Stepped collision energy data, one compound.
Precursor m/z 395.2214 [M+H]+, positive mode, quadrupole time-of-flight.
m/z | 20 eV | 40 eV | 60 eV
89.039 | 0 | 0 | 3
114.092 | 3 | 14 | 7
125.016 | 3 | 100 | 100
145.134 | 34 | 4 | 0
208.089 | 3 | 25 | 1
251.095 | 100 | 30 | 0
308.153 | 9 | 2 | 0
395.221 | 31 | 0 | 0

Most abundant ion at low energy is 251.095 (C13H16ClN2O+); at high energy it is 125.016 (C7H6Cl+).
1. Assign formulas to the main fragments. 251.095 C13H16ClN2O+, 208.089 C12H15ClN+, 145.134 C7H17N2O+, 125.016 C7H6Cl+, 114.092 C6H12NO+
2. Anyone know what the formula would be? C20H31ClN4O2
3. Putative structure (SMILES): CN(CCN1CCOCC1)C(=O)NC1CCN(Cc2ccc(Cl)cc2)CC1
4. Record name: 1-{1-[(4-chlorophenyl)methyl]piperidin-4-yl}-3-methyl-3-[2-(morpholin-4-yl)ethyl]urea
